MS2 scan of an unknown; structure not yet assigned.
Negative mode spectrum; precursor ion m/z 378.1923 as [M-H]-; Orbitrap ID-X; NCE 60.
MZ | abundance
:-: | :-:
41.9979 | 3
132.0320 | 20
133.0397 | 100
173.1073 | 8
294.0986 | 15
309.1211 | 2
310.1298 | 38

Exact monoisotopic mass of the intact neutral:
379.2008
What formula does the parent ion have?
C21H24N5O2-
Which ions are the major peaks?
310.1298 C16H16N5O2-, 294.0986 C15H12N5O2-, 133.0397 C7H5N2O-
What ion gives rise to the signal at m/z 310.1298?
C16H16N5O2-
Which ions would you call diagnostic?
41.9979 = cyanate
State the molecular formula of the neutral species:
C21H25N5O2
Present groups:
amide; benzene ring; pyridine; imidazole
Which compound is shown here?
1-cyclopentyl-N-{[2-(dimethylamino)pyridin-4-yl]methyl}-2-oxo-2,3-dihydro-1H-1,3-benzodiazole-5-carboxamide
Putative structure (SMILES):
CN(C)c1cc(CNC(=O)c2ccc3c(c2)[nH]c(=O)n3C2CCCC2)ccn1
